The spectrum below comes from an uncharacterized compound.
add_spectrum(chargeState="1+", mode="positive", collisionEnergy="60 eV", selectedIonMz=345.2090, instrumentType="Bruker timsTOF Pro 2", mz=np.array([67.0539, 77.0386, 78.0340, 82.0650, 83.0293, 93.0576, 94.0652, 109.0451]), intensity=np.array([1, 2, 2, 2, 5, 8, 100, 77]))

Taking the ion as [M+H]+, the neutral mass is 345.2090 - 1.0073 = 344.2017 Da.
How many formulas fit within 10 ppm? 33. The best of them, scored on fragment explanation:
C19H25FN4O +1.4 ppm, 100%
C16H26F2N4O2 -1.9 ppm, 100%
C17H30FN2O2P -3.4 ppm, 100%
C12H22F2N10 +5.9 ppm, 100%
C19H25FN4O and C12H22F2N10 explain the fragments about equally well. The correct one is C19H25FN4O (+1.4 ppm, RDBE 9).
Diagnostic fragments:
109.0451 C7H6F+, loss of C12H20N4O; fluorobenzyl
94.0652 C6H8N+, loss of C13H18FN3O
Rough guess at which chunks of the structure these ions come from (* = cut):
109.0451 *Cc1ccccc1F
94.0652 *Cc1cccn1C
Annotation: Cn1cccc1CNC(=O)NC1CCN(Cc2ccccc2F)CC1, C19H25FN4O
